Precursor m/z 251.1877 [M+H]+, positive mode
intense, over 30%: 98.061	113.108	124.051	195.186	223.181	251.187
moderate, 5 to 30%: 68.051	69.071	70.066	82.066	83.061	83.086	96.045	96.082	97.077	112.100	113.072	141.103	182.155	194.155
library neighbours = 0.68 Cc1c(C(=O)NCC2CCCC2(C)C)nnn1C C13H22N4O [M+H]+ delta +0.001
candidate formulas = C13H22N4O (+4.2 ppm), C10H26N4OS (-9.2 ppm), C12H26O5 (+9.6 ppm); 6 CHNOPSFCl formulas within 10 ppm
formula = C13H22N4O
fragments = 124.051 C5H6N3O+; 98.061 C5H8NO+; 96.045 C5H6NO+; 83.086 C6H11+; 82.066 C5H8N+
smiles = Cc1c(C(=O)NCCC2(C)CCCC2)nnn1C
instrument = Bruker timsTOF Pro 2
collision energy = stepped 20/40/60 eV
ccs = 166.7
